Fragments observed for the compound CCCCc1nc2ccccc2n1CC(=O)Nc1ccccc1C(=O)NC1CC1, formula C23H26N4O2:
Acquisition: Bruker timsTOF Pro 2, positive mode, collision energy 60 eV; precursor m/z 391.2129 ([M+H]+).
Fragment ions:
High: 132.069 [C8H8N2+]	145.077 [C9H9N2+]	131.061 [C8H7N2+]	187.124 [C12H15N2+]	132.045 [C8H6NO+]. Mid: 215.119 [C13H15N2O+]	158.083 [C10H10N2+]	157.077 [C10H9N2+]	173.108 [C11H13N2+]	159.092 [C10H11N2+]	172.100 [C11H12N2+]	274.098 [C17H12N3O+].
Ion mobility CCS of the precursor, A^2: 201.4
